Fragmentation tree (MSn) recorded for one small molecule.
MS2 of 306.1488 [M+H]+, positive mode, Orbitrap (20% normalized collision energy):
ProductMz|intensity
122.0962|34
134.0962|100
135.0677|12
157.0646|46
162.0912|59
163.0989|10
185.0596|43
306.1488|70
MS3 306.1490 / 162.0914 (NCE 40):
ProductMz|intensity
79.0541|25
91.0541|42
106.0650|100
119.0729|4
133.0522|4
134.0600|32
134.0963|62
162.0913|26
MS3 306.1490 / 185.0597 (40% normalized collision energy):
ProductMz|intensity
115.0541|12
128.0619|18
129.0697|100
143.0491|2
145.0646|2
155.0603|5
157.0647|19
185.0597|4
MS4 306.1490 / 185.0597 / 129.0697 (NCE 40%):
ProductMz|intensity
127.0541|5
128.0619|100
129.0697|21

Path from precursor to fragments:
C20H20NO2+, minus C10H8O gives C10H12NO+
C20H20NO2+, minus C8H11N gives C12H9O2+, minus C2O2 gives C10H9+
{"formula": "C20H19NO2", "smiles": "CCN(C(=O)COc1ccc2ccccc2c1)c1ccccc1"}
